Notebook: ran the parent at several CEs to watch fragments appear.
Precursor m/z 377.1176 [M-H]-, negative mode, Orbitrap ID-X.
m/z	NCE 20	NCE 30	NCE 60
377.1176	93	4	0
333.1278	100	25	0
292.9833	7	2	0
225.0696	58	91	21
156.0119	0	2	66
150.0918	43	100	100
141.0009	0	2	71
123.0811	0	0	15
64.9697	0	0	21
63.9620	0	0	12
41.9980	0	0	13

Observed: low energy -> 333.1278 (C17H21N2O3S-) base peak; high energy -> 150.0918 (C9H12NO-) base peak.
Fragmentation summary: 333.1278 C17H21N2O3S-; 225.0696 C10H13N2O2S-; 156.0119 C6H6NO2S-; 150.0918 C9H12NO-; 141.0009 C6H5O2S-; 123.0811 C8H11O-; 64.9697 HO2S-; 63.9620 O2S-. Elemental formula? C18H22N2O5S. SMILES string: CC1=C(C(=O)N2CCN(S(=O)(=O)c3ccc(C(=O)O)cc3)CC2)CCC1.
